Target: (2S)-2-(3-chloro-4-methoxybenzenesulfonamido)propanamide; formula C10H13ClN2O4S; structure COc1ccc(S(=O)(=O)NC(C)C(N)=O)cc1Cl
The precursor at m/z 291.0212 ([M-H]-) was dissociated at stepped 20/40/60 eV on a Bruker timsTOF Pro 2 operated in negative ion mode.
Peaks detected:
s, above 30% of base peak: m/z 231.985 [C8H7ClNO3S-]	291.022 [C10H12ClN2O4S-]
m, 5-30%: m/z 111.001 [C6H4Cl-]	125.988	140.999	141.983	167.985	189.950	204.960	204.974 [C7H6ClO3S-]	212.036	219.984 [C7H7ClNO3S-]
w, below 5%: m/z 141.010	168.022	227.060	245.999 [C9H9ClNO3S-]
CCS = 162.6
